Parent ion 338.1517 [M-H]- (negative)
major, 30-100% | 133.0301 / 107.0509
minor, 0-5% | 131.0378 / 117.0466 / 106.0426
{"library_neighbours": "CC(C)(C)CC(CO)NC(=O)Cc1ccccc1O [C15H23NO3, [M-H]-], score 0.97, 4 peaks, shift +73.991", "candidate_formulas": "C19H21N3O3 (+2.0 ppm), C7H21F4N9S (+3.8 ppm), C10H26N7O2PS (-4.9 ppm), C17H18FN7 (-5.3 ppm), C19H24ClF2N (+7.2 ppm); 45 CHNOPSFCl formulas within 10 ppm", "formula": "C19H21N3O3", "smiles": "NC(=O)c1ccccc1N1CCC(NC(=O)Cc2ccccc2O)C1", "instrument": "Bruker timsTOF Pro 2", "collision_energy": "40 eV", "ccs": "176.7"}
